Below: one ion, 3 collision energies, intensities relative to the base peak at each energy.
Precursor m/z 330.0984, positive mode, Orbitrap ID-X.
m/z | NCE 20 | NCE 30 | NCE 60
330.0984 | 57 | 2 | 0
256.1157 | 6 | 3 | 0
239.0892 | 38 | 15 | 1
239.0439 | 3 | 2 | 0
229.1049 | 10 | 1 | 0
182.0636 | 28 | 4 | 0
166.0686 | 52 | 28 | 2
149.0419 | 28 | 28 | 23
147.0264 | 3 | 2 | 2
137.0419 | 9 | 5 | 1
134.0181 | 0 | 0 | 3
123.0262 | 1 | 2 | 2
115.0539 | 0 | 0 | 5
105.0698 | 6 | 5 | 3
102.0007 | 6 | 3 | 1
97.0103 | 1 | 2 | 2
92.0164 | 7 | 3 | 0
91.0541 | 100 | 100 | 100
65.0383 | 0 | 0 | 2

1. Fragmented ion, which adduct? [M+H-H2O]+
2. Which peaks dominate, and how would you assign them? 182.0636 C9H12NOS+, 166.0686 C9H12NS+, 149.0419 C9H9S+, 91.0541 C7H7+
3. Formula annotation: C18H21NO2S2
4. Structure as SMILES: O=C(CSCc1ccccc1)NCC1(O)CCCc2sccc21
